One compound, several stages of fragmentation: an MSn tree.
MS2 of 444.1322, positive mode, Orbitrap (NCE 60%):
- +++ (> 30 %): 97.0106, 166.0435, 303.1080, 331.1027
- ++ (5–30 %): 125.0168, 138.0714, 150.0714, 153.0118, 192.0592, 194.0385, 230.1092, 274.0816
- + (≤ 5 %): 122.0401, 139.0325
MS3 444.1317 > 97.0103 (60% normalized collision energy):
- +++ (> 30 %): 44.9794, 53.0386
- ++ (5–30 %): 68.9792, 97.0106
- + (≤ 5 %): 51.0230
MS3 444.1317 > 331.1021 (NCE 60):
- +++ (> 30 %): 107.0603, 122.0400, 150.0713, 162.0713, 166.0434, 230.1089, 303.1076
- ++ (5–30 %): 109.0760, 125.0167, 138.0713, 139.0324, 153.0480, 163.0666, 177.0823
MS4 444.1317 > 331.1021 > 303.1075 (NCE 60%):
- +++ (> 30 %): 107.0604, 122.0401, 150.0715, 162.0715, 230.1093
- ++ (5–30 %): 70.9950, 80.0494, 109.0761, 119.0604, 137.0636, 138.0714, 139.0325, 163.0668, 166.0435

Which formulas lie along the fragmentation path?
C21H23FN5OS2+ -(C16H18FN5OS)-> C5H5S+
C21H23FN5OS2+ -(C5H7NS)-> C16H16FN4OS+ -(CO)-> C15H16FN4S+
{"adduct": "[M+H]+", "formula": "C21H22FN5OS2", "smiles": "O=C(CSc1cc(N2CCN(c3ccccc3F)CC2)ncn1)NCc1cccs1"}
